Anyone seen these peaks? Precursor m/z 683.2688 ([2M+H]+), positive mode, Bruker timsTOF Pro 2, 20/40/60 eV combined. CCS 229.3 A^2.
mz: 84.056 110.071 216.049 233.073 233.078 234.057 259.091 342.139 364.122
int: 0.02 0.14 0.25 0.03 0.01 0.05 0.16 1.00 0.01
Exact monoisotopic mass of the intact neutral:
341.1310
Identify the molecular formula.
C17H19N5OS
Report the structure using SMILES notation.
Cc1ccc(-c2nc(C(=O)NC(C)c3nncn3C)cs2)c(C)c1
Identity:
2-(2,4-dimethylphenyl)-N-[1-(4-methyl-4H-1,2,4-triazol-3-yl)ethyl]-1,3-thiazole-4-carboxamide
